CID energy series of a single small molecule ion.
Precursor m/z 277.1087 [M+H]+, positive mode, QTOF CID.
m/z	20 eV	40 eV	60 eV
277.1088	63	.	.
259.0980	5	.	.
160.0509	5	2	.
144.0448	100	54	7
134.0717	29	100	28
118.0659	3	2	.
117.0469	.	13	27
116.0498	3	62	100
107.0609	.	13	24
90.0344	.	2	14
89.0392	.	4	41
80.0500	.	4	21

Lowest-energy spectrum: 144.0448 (C9H6NO+) on top. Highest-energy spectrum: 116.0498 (C8H6N+) on top.
Product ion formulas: 144.0448 C9H6NO+; 134.0717 C7H8N3+; 117.0469 C7H5N2+; 116.0498 C8H6N+. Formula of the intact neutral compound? C16H12N4O. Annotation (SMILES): O=C(Nc1ccc2c[nH]nc2c1)c1cccc2cc[nH]c12.
